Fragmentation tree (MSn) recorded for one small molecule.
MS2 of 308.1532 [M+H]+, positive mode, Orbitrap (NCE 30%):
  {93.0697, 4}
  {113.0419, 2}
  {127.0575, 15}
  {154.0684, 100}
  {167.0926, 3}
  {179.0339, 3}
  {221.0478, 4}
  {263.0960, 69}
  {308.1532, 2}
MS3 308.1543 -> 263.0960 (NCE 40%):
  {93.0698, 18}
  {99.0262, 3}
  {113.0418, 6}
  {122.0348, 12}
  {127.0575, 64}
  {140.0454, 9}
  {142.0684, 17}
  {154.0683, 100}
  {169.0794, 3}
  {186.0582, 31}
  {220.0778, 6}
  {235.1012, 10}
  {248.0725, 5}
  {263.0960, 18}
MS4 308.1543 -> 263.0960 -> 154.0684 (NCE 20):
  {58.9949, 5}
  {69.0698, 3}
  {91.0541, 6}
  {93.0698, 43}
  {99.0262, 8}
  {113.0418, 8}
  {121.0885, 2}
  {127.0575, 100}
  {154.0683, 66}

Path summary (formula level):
C14H22N5OS+ -(C2H7N)-> C12H15N4OS+ -(C4H3N3O)-> C8H12NS+
Formula	C14H21N5OS
Smiles	CN(C)C(=O)c1cn[nH]c1NCc1ncc(C(C)(C)C)s1
